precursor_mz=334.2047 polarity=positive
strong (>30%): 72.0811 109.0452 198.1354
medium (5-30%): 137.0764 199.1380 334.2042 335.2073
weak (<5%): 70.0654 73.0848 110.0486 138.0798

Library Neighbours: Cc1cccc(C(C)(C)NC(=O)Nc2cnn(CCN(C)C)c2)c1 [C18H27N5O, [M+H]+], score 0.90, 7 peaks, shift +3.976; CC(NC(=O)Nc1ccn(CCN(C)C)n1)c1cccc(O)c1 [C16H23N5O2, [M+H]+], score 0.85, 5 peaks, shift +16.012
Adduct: [M+H]+
Neutral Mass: 333.1965
Formula: C17H24FN5O
Fragments: 198.1354 C8H16N5O+; 137.0764 C9H10F+; 109.0452 C7H6F+; 72.0811 C4H10N+; 70.0654 C4H8N+
Smiles: CN(C)CCn1ccc(NC(=O)NC(C)(C)c2cccc(F)c2)n1
Instrument: Bruker timsTOF Pro 2
Collision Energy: stepped 20/40/60 eV
Ccs: 177.3
